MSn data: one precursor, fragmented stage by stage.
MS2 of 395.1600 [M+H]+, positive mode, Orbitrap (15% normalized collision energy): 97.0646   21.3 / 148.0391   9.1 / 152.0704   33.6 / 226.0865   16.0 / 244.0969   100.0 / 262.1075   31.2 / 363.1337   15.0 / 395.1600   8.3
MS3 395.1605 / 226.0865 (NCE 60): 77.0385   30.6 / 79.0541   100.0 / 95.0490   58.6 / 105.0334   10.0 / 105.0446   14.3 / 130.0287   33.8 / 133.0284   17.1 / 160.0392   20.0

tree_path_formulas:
C22H23N2O5+, minus C8H11NO3 gives C14H12NO2+
Best-fit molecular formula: C22H22N2O5. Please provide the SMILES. COC(=O)c1ccc(NC(=O)CCCCCN2C(=O)c3ccccc3C2=O)cc1.
